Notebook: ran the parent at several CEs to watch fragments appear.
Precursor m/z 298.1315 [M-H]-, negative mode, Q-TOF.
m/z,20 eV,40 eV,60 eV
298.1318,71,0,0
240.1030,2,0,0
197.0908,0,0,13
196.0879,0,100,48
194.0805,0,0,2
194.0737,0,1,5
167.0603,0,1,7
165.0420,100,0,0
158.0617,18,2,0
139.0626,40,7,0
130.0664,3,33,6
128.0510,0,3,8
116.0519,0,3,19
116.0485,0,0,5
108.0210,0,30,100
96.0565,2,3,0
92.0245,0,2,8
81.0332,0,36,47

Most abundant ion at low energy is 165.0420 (C6H5N4O2-); at high energy it is 108.0210 (C4H2N3O-).
{"fragments": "165.0420 C6H5N4O2-, 158.0617 C10H8NO-, 139.0626 C5H7N4O-, 130.0664 C9H8N-, 116.0519 C8H6N-, 108.0210 C4H2N3O-", "formula": "C15H17N5O2", "smiles": "N(C(=O)N1CCc2ccccc2C1)c1cnn(CC(N)=O)c1"}
